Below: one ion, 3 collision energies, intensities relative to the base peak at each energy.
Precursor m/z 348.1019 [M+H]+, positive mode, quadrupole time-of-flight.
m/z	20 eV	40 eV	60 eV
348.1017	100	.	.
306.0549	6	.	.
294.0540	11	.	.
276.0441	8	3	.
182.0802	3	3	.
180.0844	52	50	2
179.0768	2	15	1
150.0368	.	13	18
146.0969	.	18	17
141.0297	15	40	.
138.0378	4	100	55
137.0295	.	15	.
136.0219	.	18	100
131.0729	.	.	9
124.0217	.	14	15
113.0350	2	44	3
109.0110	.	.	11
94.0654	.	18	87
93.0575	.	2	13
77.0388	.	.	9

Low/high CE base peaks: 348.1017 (C16H18N3O4S+) / 136.0219 (C7H6NS+).
1. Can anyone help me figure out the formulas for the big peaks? 294.0540 C12H12N3O4S+; 180.0844 C10H14NS+; 179.0768 C10H13NS+; 150.0368 C8H8NS+; 146.0969 C10H12N+; 141.0297 C5H5N2O3+; 138.0378 C7H8NS+; 137.0295 C7H7NS+
2. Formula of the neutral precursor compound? C16H17N3O4S
3. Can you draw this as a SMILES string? CC1CCN(C(=O)CN2C(=O)C(=O)N(C)C2=O)c2ccccc2S1
